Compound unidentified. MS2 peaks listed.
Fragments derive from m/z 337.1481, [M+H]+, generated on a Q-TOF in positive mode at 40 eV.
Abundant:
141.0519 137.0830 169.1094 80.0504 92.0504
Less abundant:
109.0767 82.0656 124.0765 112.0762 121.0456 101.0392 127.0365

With [M+H]+ as the ion type, we get M = 337.1481 - 1.0073 = 336.1408.
Formula: C16H18F2N4O2, +3.1 ppm, RDBE 9 (one of 52 candidates at 10 ppm).
Assign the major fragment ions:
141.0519 C8H7F2+, loss of C8H12N4O2
127.0365 C7H5F2+, loss of C9H14N4O2
112.0762 C6H10NO+, loss of C10H9F2N3O
82.0656 C5H8N+, loss of C11H11F2N3O2
Assigned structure COC1CN(C(=O)CCc2cccc(F)c2F)CC1c1c[nH]nn1; molecular formula C16H18F2N4O2.
